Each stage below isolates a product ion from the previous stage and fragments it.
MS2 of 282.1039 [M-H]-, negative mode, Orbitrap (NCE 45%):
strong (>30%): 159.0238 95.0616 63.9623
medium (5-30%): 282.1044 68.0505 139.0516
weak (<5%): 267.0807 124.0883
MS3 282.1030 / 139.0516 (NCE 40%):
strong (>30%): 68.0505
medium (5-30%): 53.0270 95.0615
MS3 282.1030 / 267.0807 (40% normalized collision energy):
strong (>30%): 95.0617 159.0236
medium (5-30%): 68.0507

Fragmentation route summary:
C11H16N5O2S-, minus CH3 gives C10H13N5O2S-
{"formula": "C11H17N5O2S", "smiles": "CCc1nn(C)cc1NS(=O)(=O)c1c(C)cnn1C"}
